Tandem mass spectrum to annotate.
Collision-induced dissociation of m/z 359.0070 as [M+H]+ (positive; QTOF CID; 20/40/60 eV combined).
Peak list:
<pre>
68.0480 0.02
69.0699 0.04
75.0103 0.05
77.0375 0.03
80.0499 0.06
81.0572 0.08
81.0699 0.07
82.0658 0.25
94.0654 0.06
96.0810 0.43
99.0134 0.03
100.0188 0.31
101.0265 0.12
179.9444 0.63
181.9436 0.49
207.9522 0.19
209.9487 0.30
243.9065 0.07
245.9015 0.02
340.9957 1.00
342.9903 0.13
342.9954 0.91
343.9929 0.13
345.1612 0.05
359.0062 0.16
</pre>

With [M+H]+ as the ion type, we get M = 359.0070 - 1.0073 = 357.9997.
The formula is C13H15BrN2O3S (+2.9 ppm, RDBE 7).
Assign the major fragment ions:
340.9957 C13H14BrN2O2S+, loss of water (H2O)
179.9444 C7H3BrN+, loss of C6H13NO3S
100.0188 C7H2N+, loss of C6H14BrNO3S
96.0810 C6H10N+, loss of C7H6BrNO3S
82.0658 C5H8N+, loss of C8H8BrNO3S
Correct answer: CC1CN(S(=O)(=O)c2cc(Br)cc(C#N)c2)CC1CO with formula C13H15BrN2O3S
